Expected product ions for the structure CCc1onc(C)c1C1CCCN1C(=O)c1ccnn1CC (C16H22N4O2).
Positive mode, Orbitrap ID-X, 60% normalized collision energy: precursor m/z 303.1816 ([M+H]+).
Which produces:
43.0177; 13 / 56.0492; 3 = C3H6N+ / 69.0444; 3 = C3H5N2+ / 70.0648; 40 = C4H8N+ / 79.0539; 2 / 81.0695; 4 / 91.0539; 4 / 93.0570; 4 = C6H7N+ / 94.0648; 25 = C6H8N+ / 95.0236; 100 = C4H3N2O+ / 105.0696; 3 / 108.0805; 3 = C7H10N+ / 113.0342; 30 / 122.0961; 12 = C8H12N+ / 123.0549; 76 = C6H7N2O+ / 206.0923; 3
